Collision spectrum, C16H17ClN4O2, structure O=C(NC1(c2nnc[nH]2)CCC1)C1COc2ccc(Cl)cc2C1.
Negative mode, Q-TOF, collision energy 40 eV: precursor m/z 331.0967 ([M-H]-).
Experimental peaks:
ABUNDANT (30-100%)	109.0526 [C4H5N4-] 137.0838 [C6H9N4-] 167.0275 [C9H8ClO-] 210.0338 [C10H9ClNO2-]
LESS ABUNDANT (5-30%)	68.0261 [C2H2N3-] 120.0570 [C6H6N3-] 163.0627 [C7H7N4O-] 192.0226 [C10H7ClNO-]
